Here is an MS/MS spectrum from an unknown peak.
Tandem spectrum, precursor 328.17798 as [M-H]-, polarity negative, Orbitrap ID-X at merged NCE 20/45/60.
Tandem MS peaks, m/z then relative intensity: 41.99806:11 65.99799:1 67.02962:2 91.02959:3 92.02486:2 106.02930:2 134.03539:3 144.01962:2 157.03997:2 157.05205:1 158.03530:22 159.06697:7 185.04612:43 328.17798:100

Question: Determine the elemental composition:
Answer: C17H23N5O2
Question: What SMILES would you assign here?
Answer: COCC1(C)CCN(C(=O)Nc2ccc(-n3cccn3)nc2)CC1
